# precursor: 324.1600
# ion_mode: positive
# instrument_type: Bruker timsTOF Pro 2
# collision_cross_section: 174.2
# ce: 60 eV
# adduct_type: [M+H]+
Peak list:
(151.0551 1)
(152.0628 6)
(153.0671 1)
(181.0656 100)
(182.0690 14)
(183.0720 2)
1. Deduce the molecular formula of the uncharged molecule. C20H21NO3
2. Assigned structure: c12ccccc1Oc1ccccc1C2C(=O)N1CCOC(CC)C1
